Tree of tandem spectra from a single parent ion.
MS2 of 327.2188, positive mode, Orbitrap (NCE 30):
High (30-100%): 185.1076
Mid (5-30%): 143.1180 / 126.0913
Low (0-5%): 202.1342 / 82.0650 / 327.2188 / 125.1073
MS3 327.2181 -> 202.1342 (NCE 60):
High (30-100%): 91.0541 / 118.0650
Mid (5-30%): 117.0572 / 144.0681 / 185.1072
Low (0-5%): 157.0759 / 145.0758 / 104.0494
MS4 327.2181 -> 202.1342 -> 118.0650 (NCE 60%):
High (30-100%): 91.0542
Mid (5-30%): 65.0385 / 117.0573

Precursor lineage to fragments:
C19H27N4O+ -(C7H11NO)-> C12H16N3+
How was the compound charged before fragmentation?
[M+H]+
Formula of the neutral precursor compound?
C19H26N4O
Molecular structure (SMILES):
C(C)C(NC(=O)CCC1CCNC1)c1ncc(-c2ccccc2)[nH]1
